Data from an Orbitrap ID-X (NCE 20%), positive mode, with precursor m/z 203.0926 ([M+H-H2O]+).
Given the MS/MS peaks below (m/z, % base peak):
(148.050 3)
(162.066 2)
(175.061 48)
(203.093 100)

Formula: C10H12N4O2
Fragments: 175.061 C8H7N4O+
Rdbe: 7
Groups: carboxylic acid; pyrazole
Name: 1-ethyl-3-(1-methyl-1H-pyrazol-4-yl)-1H-pyrazole-4-carboxylic acid
Smiles: c1(-c2cnn(C)c2)nn(CC)cc1C(=O)O
